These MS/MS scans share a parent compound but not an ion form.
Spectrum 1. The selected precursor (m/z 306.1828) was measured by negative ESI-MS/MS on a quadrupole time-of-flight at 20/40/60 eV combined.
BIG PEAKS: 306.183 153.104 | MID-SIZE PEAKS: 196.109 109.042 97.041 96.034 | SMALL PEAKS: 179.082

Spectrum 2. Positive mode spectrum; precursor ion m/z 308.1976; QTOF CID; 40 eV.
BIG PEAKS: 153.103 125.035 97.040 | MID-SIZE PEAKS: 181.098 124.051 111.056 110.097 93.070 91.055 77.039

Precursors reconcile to 307.1901 from 306.1828 as [M-H]-, 307.1903 from 308.1976 as [M+H]+.
FORMULA	C16H25N3O3
FRAGMENTS	from the [M-H]- precursor, 196.109 C9H14N3O2-, 153.104 C8H13N2O-, 109.042 C5H5N2O-, 97.041 C4H5N2O-, 96.034 C4H4N2O-
SMILES	CC(C)Cn1[nH]c(CC(=O)NC2CC(O)C23CCC3)cc1=O
